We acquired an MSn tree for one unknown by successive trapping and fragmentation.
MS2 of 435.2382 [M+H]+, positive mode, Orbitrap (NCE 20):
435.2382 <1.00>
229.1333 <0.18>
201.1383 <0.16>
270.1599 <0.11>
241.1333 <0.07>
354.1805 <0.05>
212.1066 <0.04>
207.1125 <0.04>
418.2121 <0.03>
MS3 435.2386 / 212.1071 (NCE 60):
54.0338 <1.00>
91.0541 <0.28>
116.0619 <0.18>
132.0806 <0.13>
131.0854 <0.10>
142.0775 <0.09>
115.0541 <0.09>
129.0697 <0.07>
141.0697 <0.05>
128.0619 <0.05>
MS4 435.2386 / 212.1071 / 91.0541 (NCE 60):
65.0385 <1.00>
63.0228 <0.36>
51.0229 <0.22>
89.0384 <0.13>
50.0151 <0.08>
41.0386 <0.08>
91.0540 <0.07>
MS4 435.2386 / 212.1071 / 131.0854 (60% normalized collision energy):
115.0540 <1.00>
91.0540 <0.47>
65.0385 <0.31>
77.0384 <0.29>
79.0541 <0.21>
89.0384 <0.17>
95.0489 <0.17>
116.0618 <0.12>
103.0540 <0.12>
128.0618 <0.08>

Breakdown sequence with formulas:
C25H31N4O3+, minus C11H17N3O2 gives C14H14NO+, minus C7H7NO gives C7H7+
1. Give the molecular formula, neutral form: C25H30N4O3
2. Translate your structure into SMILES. COc1cccc(CNC(=O)CN2CCC3(CC2)N=C(c2ccc(C)c(C)c2)C(=O)N3)c1
